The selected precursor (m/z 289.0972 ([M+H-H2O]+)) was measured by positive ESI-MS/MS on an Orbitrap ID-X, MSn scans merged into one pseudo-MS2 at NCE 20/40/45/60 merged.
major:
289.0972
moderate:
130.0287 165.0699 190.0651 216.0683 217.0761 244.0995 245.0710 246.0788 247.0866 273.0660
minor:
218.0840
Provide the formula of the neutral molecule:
C18H14N2O3
Write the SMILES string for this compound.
Cc1cc(NC(=O)c2ccccc2C(=O)c2ccccc2)no1
